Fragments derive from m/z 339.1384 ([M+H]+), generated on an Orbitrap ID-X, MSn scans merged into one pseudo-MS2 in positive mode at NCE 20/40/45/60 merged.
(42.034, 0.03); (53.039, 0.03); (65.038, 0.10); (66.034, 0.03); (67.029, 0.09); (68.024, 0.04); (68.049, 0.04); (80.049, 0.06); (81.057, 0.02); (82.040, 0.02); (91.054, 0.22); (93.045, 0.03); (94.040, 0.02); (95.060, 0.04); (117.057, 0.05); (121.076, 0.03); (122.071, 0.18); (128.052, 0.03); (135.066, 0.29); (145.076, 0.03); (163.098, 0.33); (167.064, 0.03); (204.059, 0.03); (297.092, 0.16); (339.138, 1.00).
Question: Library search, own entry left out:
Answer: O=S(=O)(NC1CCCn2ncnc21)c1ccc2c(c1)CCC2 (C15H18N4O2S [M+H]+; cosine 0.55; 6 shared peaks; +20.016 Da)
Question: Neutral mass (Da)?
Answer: 338.1314
Question: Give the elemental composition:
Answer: C17H18N6S
Question: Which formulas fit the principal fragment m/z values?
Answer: 297.092 C14H13N6S+; 91.054 C7H7+; 80.049 C5H6N+
Question: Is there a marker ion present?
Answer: 91.054 = benzyl/tropylium
Question: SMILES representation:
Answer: CCCc1cc(-c2nn3c(Cc4ccccc4)nnc3s2)n(C)n1
